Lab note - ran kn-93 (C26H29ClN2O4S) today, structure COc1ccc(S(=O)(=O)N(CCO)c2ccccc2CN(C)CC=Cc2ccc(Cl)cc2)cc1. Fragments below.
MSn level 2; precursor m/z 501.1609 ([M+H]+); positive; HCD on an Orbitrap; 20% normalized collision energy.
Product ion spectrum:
132.081 (5), 148.076 (4), 149.084 (2), 151.031 (100), 177.102 (7), 178.110 (5), 179.118 (12), 180.058 (18), 320.095 (3), 349.122 (12), 501.161 (99)
